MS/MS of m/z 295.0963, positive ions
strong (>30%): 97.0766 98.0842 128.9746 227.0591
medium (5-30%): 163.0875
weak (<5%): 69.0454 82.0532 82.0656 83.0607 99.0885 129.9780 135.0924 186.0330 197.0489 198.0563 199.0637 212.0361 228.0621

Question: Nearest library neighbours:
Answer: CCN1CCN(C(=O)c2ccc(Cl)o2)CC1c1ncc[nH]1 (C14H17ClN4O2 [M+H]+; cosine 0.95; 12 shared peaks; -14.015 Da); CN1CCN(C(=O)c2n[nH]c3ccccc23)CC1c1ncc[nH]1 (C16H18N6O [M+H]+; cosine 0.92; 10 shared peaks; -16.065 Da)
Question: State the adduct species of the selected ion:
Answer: [M+H]+
Question: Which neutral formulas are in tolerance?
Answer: C10H18N2O6S (+1.6 ppm), C13H15ClN4O2 (+2.3 ppm), C19H10N4 (-5.2 ppm), C8H16Cl2N8 (+5.2 ppm), C7H15F4N4O2P (+7.3 ppm); 47 CHNOPSFCl formulas within 10 ppm
Question: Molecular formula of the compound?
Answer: C13H15ClN4O2
Question: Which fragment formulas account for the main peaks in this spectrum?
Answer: 227.0591 C10H12ClN2O2+, 128.9746 C5H2ClO2+, 98.0842 C5H10N2+, 97.0766 C5H9N2+, 83.0607 C4H7N2+, 69.0454 C3H5N2+
Question: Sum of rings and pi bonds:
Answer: 8
Question: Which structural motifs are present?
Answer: amide; tertiary amine; piperazine; furan; imidazole; aryl chloride
Question: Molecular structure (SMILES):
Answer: CN1CCN(C(=O)c2ccc(Cl)o2)CC1c1ncc[nH]1
Question: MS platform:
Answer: Bruker timsTOF Pro 2
Question: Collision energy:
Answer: 40 eV
Question: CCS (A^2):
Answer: 163.7
